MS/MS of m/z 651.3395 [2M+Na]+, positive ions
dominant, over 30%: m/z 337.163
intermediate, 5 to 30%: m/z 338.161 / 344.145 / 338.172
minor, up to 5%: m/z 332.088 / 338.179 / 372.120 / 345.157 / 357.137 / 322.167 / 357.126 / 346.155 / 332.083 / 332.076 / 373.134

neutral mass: 314.1743
formula: C17H22N4O2
fragments: 337.163 C17H22N4NaO2+
instrument: Bruker timsTOF Pro 2
collision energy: 40 eV
ccs: 250.2
